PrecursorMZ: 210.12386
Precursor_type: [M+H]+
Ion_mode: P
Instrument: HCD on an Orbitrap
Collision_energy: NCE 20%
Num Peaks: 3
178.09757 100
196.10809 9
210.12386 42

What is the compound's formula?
C10H15N3O2
Neutral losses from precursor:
CH4O (methanol) to 178.09757
What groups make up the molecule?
ester; methoxy; secondary amine; piperidine; imidazole
Top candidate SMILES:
COC(=O)c1cnc(C2CCNCC2)[nH]1
